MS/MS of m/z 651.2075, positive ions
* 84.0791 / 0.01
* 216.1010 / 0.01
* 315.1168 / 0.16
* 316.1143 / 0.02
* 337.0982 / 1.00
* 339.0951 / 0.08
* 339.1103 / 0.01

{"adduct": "[2M+Na]+", "formula": "C17H18N2O2S", "smiles": "O1c2ccccc2CC1C(=O)N1CCCCC1c1nccs1", "instrument": "Bruker timsTOF Pro 2", "collision_energy": "stepped 20/40/60 eV", "ccs": "243.3"}
